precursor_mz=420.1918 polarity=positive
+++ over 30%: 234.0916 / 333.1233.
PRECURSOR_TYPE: [M+H-H2O]+. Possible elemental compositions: C24H27N3O5 (0.0 ppm), C21H34ClF2NO2S (-3.7 ppm), C22H32NO6P (-3.7 ppm); 69 CHNOPSFCl formulas within 5 ppm. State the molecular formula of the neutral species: C24H27N3O5. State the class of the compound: Benzene and substituted derivatives / Benzoic acids and derivatives. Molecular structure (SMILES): CC(O)C(NC(=O)c1ccc(C#Cc2ccc(CN3CCOCC3)cc2)cc1)C(=O)NO. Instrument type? Orbitrap ID-X. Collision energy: NCE 30%.
